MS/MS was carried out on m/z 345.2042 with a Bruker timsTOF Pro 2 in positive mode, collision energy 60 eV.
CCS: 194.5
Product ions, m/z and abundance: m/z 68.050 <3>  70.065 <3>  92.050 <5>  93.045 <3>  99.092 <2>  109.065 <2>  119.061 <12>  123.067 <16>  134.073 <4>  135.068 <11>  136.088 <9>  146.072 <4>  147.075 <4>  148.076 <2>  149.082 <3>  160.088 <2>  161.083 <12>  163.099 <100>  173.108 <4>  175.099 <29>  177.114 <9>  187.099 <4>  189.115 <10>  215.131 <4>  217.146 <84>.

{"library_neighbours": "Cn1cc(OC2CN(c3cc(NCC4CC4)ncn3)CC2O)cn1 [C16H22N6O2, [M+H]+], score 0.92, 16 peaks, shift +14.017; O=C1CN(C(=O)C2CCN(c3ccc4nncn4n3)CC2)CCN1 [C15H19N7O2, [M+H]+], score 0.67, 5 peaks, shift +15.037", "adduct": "[M+H]+", "formula": "C17H24N6O2", "groups": "alcohol, pyrrolidine, pyrazole, pyrimidine", "smiles": "CCn1cc(OC2CN(c3cc(NCC4CC4)ncn3)CC2O)cn1"}
